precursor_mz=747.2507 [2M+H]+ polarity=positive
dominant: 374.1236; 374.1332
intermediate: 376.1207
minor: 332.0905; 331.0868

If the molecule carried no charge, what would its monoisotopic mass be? 373.1209
Deduce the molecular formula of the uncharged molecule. C17H19N5O3S
Deduce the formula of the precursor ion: C34H39N10O6S2+
Instrument: Bruker timsTOF Pro 2
Collision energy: 20 eV
CCS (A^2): 281.3
